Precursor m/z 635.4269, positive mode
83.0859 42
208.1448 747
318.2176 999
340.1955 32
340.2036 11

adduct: [2M+H]+
formula: C18H27N3O2
smiles: Cn1ccc(CN2CCN(C(=O)C3CCCCC3)CC2)cc1=O
instrument: Bruker timsTOF Pro 2
collision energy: stepped 20/40/60 eV
ccs: 252.9
